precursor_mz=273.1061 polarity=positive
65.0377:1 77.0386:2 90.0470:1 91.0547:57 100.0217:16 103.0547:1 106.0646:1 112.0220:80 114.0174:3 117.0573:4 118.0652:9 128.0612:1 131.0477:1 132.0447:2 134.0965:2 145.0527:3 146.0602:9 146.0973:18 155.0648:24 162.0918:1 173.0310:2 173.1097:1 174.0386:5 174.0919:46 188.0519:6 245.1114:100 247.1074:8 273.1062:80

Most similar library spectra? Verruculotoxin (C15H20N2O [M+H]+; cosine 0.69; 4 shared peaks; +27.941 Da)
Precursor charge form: [M+H-NH3]+
Monoisotopic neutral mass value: 289.1249
Formula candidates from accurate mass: C15H19N3OS (+1.7 ppm), C14H24ClNOS (-4.6 ppm), C9H22Cl2FN5 (+6.0 ppm); 27 CHNOPSFCl formulas within 10 ppm
Which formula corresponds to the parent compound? C15H19N3OS
Which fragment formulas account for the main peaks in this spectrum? 245.1114 C14H17N2S+, 174.0919 C11H12NO+, 155.0648 C7H11N2S+, 112.0220 C5H6NS+, 91.0547 C7H7+
What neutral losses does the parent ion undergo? CO (carbon monoxide) to 245.1114
Do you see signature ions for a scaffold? 91.0547 = benzyl/tropylium
Calc. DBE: 8
Report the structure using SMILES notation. CCN(CCc1nccs1)C(=O)C(N)c1ccccc1
Instrument: Bruker timsTOF Pro 2
Collision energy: stepped 20/40/60 eV
Collision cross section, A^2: 157.8
